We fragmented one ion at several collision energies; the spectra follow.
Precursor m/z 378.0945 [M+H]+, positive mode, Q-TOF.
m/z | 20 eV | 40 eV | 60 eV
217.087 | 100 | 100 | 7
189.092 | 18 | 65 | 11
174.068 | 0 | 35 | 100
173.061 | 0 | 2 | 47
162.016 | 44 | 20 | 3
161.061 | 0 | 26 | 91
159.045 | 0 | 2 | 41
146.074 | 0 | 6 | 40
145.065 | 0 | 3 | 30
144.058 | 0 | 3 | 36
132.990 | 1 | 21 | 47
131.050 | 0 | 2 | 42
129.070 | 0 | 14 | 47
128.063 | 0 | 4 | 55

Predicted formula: C17H19N3O3S2
Predicted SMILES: COc1ccc2c(c1)C1(CCO2)CC1C(=O)NCc1nnc(SC)s1
